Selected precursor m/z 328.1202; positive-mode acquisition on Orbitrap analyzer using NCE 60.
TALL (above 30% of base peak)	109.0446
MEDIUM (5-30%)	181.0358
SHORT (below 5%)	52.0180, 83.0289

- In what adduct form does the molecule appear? [M+H]+
- Monoisotopic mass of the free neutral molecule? 327.1132
- Molecular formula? C16H14FN5O2
- Assign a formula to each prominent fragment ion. 109.0446 C7H6F+
- Substructures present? amide, benzene ring, pyrazole, pyrimidine, aryl fluoride
- Record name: N-cyclopropyl-N-[(2-fluorophenyl)methyl]-7-oxo-1H,6H,7H-pyrazolo[4,3-d]pyrimidine-3-carboxamide
- Annotation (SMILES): O=C(c1[nH]nc2c(=O)[nH]cnc12)N(Cc1ccccc1F)C1CC1
